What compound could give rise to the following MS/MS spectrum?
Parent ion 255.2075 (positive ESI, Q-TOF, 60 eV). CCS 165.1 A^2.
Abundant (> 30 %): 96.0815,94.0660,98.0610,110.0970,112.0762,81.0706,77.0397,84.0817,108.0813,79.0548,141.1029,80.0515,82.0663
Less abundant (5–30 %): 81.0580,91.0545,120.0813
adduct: [M+H]+
formula: C14H26N2O2
smiles: NC(=O)C1CCN(CC(O)CC2CCCC2)CC1
